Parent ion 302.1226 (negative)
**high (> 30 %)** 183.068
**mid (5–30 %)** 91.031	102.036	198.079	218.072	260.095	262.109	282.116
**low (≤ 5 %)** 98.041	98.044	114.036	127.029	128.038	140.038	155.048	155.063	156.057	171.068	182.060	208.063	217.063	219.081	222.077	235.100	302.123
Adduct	[M-H]-
Candidate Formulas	C15H15F2N5 (+1.1 ppm), C11H20F3NO5 (+1.7 ppm), C8H22ClN5O5 (-3.5 ppm), C7H22FN7OS2 (-4.1 ppm); 32 CHNOPSFCl formulas within 10 ppm
Formula	C15H15F2N5
Fragments	282.116 C15H13FN5-, 262.109 C15H12N5-, 198.079 C10H8N5-, 183.068 C10H7N4-, 182.060 C10H6N4-
Name	N-(3,3-difluorocyclopentyl)-3-methyl-[1,2,4]triazolo[3,4-a]phthalazin-6-amine
Smiles	Cc1nnc2c3ccccc3c(NC3CCC(F)(F)C3)nn12
Instrument	Bruker timsTOF Pro 2
Collision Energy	40 eV
Ccs	168.1
